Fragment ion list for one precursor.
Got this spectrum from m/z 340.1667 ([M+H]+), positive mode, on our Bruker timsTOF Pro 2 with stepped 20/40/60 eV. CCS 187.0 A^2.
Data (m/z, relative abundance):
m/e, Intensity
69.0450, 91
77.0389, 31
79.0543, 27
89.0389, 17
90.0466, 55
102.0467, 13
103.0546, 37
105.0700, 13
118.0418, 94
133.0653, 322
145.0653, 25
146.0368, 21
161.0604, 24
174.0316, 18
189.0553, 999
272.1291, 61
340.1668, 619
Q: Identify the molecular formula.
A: C19H21N3O3
Q: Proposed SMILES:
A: COc1ccc2oc(C(=O)NC3CCCC3n3ccnc3)c(C)c2c1
